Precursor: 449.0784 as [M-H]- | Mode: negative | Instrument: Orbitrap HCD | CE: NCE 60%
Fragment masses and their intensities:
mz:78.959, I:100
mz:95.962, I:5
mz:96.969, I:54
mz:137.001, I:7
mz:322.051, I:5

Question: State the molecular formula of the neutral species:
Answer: C17H16FN6O6P
Question: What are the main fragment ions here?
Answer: 96.969 H2O4P-; 95.962 HO4P-; 78.959 O3P-
Question: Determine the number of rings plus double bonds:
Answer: 13
Question: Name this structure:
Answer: Tedizolid phosphate
Question: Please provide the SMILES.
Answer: Cn1nnc(-c2ccc(-c3ccc(N4CC(COP(=O)(O)O)OC4=O)cc3F)cn2)n1
